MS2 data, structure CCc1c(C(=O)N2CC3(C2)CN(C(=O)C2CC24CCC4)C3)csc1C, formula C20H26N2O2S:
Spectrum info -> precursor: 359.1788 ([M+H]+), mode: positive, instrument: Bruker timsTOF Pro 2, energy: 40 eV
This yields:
> 30 %: [153.037]
5–30 %: [125.042,81.071,79.055,81.034,82.066,97.011,222.095,150.092,135.027,91.055]
≤ 5 %: [109.065]
CCS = 200.8
